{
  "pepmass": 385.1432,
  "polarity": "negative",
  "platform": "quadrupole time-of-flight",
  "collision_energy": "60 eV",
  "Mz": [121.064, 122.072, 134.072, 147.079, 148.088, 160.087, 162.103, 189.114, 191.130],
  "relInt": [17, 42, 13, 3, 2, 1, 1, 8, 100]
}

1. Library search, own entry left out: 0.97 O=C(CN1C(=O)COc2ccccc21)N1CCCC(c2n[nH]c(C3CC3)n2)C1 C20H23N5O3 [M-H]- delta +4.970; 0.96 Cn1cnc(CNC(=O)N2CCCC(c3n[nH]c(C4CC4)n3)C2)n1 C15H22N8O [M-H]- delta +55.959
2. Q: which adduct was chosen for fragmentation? [M-H]-
3. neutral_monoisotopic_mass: 386.1510
4. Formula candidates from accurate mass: C17H27Cl2F3N2 (+0.4 ppm), C20H23ClN4O2 (-1.2 ppm), C16H26F4N2S2 (+8.1 ppm), C13H25ClF2N6OS (+9.7 ppm); 115 CHNOPSFCl formulas within 10 ppm
5. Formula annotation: C20H23ClN4O2
6. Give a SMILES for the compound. O=C(Cc1cc(Cl)cc2c1OCC2)N1CCCC(c2n[nH]c(C3CC3)n2)C1
